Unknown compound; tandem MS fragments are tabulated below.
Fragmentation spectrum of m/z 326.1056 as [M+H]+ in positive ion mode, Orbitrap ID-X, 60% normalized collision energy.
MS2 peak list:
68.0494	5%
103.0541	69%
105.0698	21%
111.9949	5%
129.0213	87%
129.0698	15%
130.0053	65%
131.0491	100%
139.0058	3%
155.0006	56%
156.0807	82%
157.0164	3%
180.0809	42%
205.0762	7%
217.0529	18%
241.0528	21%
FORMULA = C18H16ClN3O
SMILES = O=C(CC(c1ccccc1)n1cccc1)Nc1ccc(Cl)cn1
